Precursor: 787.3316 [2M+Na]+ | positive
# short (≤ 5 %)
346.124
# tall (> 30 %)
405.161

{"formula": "C19H24F2N2O4", "precursor_ion": "C38H48F4N4NaO8+", "instrument": "Bruker timsTOF Pro 2", "collision_energy": "60 eV", "ccs": "267.8"}
